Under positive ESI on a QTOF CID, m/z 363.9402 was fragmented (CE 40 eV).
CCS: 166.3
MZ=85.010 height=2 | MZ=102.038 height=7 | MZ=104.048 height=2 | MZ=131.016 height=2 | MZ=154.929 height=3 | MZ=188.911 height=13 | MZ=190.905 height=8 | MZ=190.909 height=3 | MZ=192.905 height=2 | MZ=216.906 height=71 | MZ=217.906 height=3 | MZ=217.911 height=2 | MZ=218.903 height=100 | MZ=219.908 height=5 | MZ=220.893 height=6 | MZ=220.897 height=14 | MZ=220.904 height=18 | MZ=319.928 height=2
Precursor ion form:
[M+H]+
Molecular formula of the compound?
C12H11BrClNO3S
Which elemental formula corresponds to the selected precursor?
C12H12BrClNO3S+
Unsaturation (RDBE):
7
Give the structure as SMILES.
O=C(NC1(C(=O)O)CCSC1)c1ccc(Br)cc1Cl
